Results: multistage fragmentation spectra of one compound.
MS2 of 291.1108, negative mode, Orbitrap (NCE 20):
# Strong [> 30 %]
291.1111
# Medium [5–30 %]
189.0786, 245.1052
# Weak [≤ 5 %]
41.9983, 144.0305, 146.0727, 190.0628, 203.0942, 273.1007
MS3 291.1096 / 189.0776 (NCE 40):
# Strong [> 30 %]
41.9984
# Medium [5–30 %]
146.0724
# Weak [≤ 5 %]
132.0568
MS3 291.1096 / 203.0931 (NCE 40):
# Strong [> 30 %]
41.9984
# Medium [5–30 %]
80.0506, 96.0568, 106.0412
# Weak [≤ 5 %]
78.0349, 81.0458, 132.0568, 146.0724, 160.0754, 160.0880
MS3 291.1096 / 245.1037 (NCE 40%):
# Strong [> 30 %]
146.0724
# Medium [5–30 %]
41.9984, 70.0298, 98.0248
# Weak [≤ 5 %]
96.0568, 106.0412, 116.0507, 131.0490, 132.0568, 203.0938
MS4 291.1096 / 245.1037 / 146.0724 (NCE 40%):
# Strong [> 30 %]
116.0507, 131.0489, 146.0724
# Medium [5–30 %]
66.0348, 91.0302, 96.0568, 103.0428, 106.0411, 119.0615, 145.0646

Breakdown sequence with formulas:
C13H15N4O4-, minus C4H6O3 gives C9H9N4O-
C13H15N4O4-, minus C3H4O3 gives C10H11N4O-
C13H15N4O4-, minus CH2O2 gives C12H13N4O2-, minus C4H5NO2 gives C8H8N3-
{"adduct": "[M-H]-", "formula": "C13H16N4O4", "smiles": "Cc1cc2ncc(C(=O)NCC(C)(O)C(=O)O)c(C)n2n1"}
